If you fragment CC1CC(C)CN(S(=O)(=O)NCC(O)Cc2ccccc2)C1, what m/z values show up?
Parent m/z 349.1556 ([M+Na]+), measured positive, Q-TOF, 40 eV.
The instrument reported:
255.091,9% "C13H16N2NaS+"
189.068,5%
176.029,6%
163.100,7%
155.018,5%
119.049,100% "C8H7O+"
91.054,70% "C7H7+"
81.040,6%
